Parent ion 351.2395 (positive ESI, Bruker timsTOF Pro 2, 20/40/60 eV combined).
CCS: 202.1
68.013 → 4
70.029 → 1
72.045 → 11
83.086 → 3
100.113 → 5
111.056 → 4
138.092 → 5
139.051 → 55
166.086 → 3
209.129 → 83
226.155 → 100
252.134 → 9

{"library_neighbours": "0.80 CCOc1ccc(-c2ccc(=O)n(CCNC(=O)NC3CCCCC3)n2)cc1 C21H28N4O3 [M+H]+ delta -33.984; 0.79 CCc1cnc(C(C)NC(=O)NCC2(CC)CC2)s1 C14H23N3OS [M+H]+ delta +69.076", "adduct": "[M+H]+", "neutral_mass": "350.2318", "formula": "C18H30N4O3", "precursor_ion": "C18H31N4O3+", "smiles": "CCC(CC)c1cc(C(=O)NCCNC(=O)NC2CCCCC2)on1"}
